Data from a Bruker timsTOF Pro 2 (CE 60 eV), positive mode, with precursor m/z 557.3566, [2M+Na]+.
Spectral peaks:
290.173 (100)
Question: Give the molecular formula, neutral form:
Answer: C15H25NO3
